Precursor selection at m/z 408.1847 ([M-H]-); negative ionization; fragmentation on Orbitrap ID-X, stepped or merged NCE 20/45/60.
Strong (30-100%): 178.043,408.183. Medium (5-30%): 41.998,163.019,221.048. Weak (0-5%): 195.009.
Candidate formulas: C19H33F2NO2S2 (-0.2 ppm), C24H28ClN3O (-0.3 ppm), C15H29F5N3O2P (+0.5 ppm), C22H27N5OS (-4.0 ppm), C12H30F2N5O6P (+4.4 ppm); 45 CHNOPSFCl formulas within 5 ppm
MolecularFormula: C24H28ClN3O
Which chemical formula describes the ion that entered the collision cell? C24H27ClN3O-
Give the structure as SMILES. CCc1c(C(=O)NCCc2ccc(N3CCCCC3)cc2)[nH]c2ccc(Cl)cc12
